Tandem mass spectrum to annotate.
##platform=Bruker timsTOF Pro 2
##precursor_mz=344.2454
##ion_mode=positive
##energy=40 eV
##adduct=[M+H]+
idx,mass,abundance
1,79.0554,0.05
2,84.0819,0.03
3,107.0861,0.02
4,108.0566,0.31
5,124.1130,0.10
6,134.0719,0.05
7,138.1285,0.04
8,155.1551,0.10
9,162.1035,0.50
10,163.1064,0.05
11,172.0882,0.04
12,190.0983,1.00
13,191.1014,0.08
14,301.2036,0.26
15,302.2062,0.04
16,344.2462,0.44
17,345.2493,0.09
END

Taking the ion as [M+H]+, the neutral mass is 344.2454 - 1.0073 = 343.2381 Da.
Within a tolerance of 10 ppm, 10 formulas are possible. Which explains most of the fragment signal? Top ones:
C16H30FN5O2 -0.7 ppm, 22%
C17H34N3O2P -2.2 ppm, 21%
C19H29N5O +2.7 ppm, 88%
best_formula=C19H29N5O ppm_error=+2.7 rdbe=8
How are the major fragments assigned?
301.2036 C17H25N4O+, loss of C2H5N
190.0983 C10H12N3O+, loss of C9H18N2
162.1035 C9H12N3+, loss of C10H18N2O
155.1551 C9H19N2+, loss of C10H11N3O
134.0719 C7H8N3+, loss of C12H22N2O
124.1130 C8H14N+, loss of C11H16N4O
108.0566 C5H6N3+, loss of C14H24N2O
Bond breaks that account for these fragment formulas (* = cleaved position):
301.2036 *CCC(*)C1CCCN1C(=O)C1CCN(c2cnccn2)CC1
190.0983 *C(=O)C1CCN(c2cnccn2)CC1
162.1035 *C1CCN(c2cnccn2)CC1
155.1551 *N1CCCC1C1CCCN1C
Here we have 1-methyl-1'-[1-(pyrazin-2-yl)piperidine-4-carbonyl]-2,2'-bipyrrolidine, C19H29N5O, whose SMILES is C1CCN(C(=O)C2CCN(c3cnccn3)CC2)C1C1CCCN1C.
